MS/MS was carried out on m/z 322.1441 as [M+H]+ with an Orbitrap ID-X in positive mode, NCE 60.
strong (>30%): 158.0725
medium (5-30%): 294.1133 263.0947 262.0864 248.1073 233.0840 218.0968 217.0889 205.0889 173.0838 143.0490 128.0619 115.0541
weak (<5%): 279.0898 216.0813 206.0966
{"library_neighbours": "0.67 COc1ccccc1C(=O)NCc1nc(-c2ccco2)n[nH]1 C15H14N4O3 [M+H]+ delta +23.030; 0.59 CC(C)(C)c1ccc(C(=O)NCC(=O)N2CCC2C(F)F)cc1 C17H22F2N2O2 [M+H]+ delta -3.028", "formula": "C20H19NO3", "name": "CDC25B-IN-1", "smiles": "CCOC(=O)c1cccc(Nc2cc(OC)cc3ccccc23)c1"}
